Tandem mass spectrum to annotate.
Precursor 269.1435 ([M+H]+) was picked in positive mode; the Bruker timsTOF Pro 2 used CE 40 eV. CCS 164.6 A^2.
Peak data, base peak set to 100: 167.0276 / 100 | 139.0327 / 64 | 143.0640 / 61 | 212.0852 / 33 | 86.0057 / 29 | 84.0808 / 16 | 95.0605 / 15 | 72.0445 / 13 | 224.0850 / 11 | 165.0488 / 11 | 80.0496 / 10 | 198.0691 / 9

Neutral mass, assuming [M+H]+: 269.1435 - 1.0073 = 268.1362 Da.
Even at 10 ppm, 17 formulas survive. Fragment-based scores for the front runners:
C12H20N4OS +1.6 ppm, 100%
C9H18F2N4O3 +5.7 ppm, 93%
C14H21ClN2O +7.4 ppm, 92%
C12H20N4OS was retained as the molecular formula: +1.6 ppm, RDBE 5, best fragment agreement.
Candidate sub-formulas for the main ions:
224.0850 C10H14N3OS+, loss of dimethylamine or ethylamine (C2H7N)
212.0852 C9H14N3OS+, loss of C3H7N
167.0276 C7H7N2OS+, loss of C5H14N2
165.0488 C8H9N2S+, loss of C4H12N2O
143.0640 C6H11N2S+, loss of C6H10N2O
139.0327 C6H7N2S+, loss of C6H14N2O
84.0808 C5H10N+, loss of C7H11N3OS
80.0496 C5H6N+, loss of C7H15N3OS
72.0445 C3H6NO+, loss of C9H15N3S
Which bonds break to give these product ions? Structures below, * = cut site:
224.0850 *C(=O)c1sc(N2CCN(C)CC2)nc1C
167.0276 *c1nc(C)c(C(=O)N(C)C)s1
84.0808 *CCN(C)CC*
72.0445 *C(=O)N(C)C
Final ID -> Cc1nc(N2CCN(C)CC2)sc1C(=O)N(C)C | C12H20N4OS
